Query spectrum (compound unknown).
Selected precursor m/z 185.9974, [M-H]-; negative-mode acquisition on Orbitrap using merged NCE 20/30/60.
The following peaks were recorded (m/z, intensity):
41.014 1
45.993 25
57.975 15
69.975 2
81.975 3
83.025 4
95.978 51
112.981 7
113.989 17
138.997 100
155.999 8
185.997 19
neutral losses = NO (nitric oxide) to 155.999
formula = C5H5N3O3S
name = Nithiamide
smiles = c1(NC(C)=O)ncc([N+](=O)[O-])s1
